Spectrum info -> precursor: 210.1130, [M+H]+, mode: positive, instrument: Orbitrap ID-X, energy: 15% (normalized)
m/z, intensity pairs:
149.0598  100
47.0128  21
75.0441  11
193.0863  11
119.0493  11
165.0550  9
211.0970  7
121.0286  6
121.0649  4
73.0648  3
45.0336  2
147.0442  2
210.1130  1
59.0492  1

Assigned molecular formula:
C11H15NO3
Determine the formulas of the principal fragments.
193.0863 C11H13O3+, 149.0598 C9H9O2+, 75.0441 C3H7O2+
Putative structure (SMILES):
CCOCCOc1ccccc1C(N)=O
Name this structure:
Etosalamide
